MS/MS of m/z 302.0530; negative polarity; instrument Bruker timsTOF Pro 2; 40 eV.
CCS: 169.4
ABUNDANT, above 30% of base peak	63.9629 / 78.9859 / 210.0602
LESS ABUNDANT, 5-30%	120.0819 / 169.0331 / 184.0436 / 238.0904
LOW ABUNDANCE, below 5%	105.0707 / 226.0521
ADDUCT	[M-H]-
NEUTRAL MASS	303.0599
FORMULA	C12H17NO4S2
RDBE	5
SMILES	CCc1ccc(S(=O)(=O)NC2CCS(=O)(=O)C2)cc1
